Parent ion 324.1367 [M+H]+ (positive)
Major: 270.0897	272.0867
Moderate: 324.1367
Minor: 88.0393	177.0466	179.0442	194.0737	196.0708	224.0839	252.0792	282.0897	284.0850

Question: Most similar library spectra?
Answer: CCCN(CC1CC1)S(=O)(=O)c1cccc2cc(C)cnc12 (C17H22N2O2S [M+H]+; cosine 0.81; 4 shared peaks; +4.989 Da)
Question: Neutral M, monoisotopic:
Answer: 323.1288
Question: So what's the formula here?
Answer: C17H22ClNO3
Question: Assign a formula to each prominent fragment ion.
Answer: 270.0897 C13H17ClNO3+, 252.0792 C13H15ClNO2+, 194.0737 C11H13ClN+
Question: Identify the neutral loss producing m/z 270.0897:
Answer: C4H6
Question: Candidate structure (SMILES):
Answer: O=C(COCC1CC1)N1CC(CO)C(c2ccc(Cl)cc2)C1
Question: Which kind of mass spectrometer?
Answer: Bruker timsTOF Pro 2
Question: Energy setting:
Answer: 20 eV
Question: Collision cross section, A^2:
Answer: 182.3
